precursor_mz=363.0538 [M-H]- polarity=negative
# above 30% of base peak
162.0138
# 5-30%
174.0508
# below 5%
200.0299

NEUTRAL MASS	364.0606
CANDIDATE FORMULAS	C16H11F3N4OS (+1.4 ppm), C9H8F4N10S (+5.6 ppm), C16H8F4N4O2 (+7.5 ppm); 149 CHNOPSFCl formulas within 10 ppm
FORMULA	C16H11F3N4OS
PRECURSOR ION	C16H10F3N4OS-
RDBE	12
GROUPS	amide; benzene ring; thiazole; trifluoromethyl
SMILES	Cc1ccc(NC(=O)c2csc(-c3cnccn3)n2)cc1C(F)(F)F
INSTRUMENT	Bruker timsTOF Pro 2
COLLISION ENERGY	40 eV
CCS	184.8
